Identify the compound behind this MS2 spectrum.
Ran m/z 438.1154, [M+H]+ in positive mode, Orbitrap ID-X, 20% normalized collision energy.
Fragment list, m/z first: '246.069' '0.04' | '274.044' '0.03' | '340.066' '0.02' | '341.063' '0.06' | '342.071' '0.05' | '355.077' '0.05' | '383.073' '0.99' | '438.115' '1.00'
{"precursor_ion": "C22H21ClN5OS+", "fragments": "383.073 C19H16ClN4OS+; 355.077 C18H16ClN4S+; 342.071 C19H17ClNOS+; 341.063 C17H14ClN4S+; 246.069 C12H12N3OS+", "formula": "C22H20ClN5OS", "smiles": "C#CCNC(=O)CC1N=C(c2ccc(Cl)cc2)c2c(sc(C)c2C)-n2c(C)nnc21", "name": "(+)-JQ1 PA"}
